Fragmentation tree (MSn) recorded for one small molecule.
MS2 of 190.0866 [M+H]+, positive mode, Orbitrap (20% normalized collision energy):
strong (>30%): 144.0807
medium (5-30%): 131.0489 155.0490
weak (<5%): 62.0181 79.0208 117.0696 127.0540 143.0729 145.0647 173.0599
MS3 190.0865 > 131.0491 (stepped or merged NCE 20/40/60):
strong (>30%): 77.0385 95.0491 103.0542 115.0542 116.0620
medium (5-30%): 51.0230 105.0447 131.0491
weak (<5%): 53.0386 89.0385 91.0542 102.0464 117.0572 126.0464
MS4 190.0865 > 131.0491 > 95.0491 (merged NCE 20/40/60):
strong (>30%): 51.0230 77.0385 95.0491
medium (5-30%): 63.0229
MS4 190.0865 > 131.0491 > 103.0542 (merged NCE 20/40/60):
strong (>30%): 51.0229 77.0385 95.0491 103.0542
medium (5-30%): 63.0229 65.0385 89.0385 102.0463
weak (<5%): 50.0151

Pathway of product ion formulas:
C11H12NO2+ -(C2H5NO)-> C9H7O+ -(C3)-> C6H7O+
C11H12NO2+ -(C2H5NO)-> C9H7O+ -(CO)-> C8H7+
FORMULA	C11H11NO2
SMILES	C#Cc1ccc(CC(N)C(=O)O)cc1
